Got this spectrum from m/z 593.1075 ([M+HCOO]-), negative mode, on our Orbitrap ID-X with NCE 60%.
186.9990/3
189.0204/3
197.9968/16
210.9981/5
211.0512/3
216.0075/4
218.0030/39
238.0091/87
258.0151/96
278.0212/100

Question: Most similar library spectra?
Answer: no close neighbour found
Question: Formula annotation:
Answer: C23H16F8N4O3
Question: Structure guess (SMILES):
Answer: FC(F)(F)C(F)(c1ccc(F)c(NC(=O)Nc2ccc(Oc3ccnc(C(=O)NC)c3)cc2)c1)C(F)(F)F
Question: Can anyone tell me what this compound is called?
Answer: APS6-45
